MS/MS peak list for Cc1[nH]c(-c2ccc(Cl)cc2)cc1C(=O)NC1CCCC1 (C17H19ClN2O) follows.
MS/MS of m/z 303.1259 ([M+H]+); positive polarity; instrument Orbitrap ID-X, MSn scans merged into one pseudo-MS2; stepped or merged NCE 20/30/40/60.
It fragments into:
{"mz": [192.0573, 157.0885, 156.0806, 303.1257, 177.0339, 218.0367, 115.0541, 69.0697],
 "intensity": [1000, 564, 494, 267, 208, 180, 100, 83]}
